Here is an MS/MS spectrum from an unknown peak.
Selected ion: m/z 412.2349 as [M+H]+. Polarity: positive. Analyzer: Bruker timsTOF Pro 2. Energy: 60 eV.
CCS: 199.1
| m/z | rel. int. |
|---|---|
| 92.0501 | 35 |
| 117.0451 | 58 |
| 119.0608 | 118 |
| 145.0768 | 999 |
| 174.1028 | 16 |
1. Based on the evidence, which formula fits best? C22H29N5O3
2. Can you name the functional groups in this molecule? tertiary amine; pyridine; piperidine; imidazole
3. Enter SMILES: C1CCC(c2noc(C3(OCC)CCN(Cc4cn5c(C)cccc5n4)CC3)n2)O1
